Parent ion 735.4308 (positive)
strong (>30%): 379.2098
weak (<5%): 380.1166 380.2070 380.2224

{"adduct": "[2M+Na]+", "formula": "C20H28N4O2", "fragments": "379.2098 C20H28N4NaO2+", "instrument": "Bruker timsTOF Pro 2", "collision_energy": "20 eV", "ccs": "285.5"}
